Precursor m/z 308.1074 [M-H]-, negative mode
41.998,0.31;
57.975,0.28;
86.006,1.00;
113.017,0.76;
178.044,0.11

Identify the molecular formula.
C14H19N3O3S
Main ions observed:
113.017 C4H5N2S-, 86.006 C3H4NS-, 41.998 CNO-
What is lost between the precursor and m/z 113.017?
C10H13NO3
Structurally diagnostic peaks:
41.998 = cyanate
Putative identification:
rac-N-[(1R,5R,6S)-3-(hydroxymethyl)bicyclo[3.2.0]heptan-6-yl]-N'-(2-methyl-1,3-thiazol-5-yl)ethanediamide
Structure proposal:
Cc1ncc(NC(=O)C(=O)NC2CC3CC(CO)CC32)s1
Instrument:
Orbitrap ID-X
Collision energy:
60% (normalized)
